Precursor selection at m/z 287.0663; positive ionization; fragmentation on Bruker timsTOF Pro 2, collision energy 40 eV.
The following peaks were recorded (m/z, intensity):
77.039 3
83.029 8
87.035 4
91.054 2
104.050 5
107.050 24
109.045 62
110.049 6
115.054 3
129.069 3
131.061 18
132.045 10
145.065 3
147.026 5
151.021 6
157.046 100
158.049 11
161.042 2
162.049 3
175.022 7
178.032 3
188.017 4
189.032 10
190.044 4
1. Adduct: [M+H]+
2. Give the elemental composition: C12H12F2N2O2S
3. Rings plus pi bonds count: 7
4. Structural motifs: thioether, benzene ring
5. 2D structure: o1c(C)nnc1CSCc1cccc(OC(F)F)c1
